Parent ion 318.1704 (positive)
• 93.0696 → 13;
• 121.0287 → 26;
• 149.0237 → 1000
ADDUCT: [M+H]+
FORMULA: C18H23NO4
FRAGMENTS: 149.0237 C8H5O3+
GROUPS: amide, alcohol, benzene ring, pyrrolidine
SMILES: O=C(c1cccc2c1OCO2)N1CCCC1C1CCCCC1O
INSTRUMENT: Bruker timsTOF Pro 2
COLLISION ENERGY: 40 eV
CCS: 172.9
